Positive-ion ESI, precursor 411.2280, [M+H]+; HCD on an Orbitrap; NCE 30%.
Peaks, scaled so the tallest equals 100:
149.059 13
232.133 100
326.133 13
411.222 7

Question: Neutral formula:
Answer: C24H30N2O4
Question: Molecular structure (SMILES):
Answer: C1CC(COc2ccc(C(=O)NC(C)C)cc2)N(C(=O)c2ccc(OC)cc2C)C1
Question: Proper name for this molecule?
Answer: 4-{[1-(4-METHOXY-2-METHYLBENZOYL)PYRROLIDIN-2-YL]METHOXY}-N-(PROPAN-2-YL)BENZAMIDE
